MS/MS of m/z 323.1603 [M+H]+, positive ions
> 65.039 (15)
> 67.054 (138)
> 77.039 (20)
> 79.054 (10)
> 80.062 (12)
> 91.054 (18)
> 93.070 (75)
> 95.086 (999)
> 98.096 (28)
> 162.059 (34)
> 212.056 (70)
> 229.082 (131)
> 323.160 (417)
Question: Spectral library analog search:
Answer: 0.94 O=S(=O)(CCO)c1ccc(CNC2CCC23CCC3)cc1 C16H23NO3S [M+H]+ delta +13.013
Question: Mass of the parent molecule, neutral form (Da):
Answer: 322.1527
Question: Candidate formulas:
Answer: C14H24F2N2O2S (+1.1 ppm), C14H27O6P (-4.7 ppm), C15H23N4O2P (-8.8 ppm); 38 CHNOPSFCl formulas within 10 ppm
Question: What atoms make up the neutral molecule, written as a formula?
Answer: C14H24F2N2O2S
Question: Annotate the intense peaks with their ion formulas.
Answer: 229.082 C7H15F2N2O2S+; 212.056 C7H12F2NO2S+; 162.059 C6H12NO2S+; 95.086 C7H11+; 93.070 C7H9+; 67.054 C5H7+
Question: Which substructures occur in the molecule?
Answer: secondary amine; sulfonamide; piperidine
Question: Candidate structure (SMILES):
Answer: O=S(=O)(C(F)F)N1CCC(CNC2CCC3CC2C3)CC1
Question: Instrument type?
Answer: Bruker timsTOF Pro 2
Question: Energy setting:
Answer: stepped 20/40/60 eV
Question: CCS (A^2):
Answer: 168.3
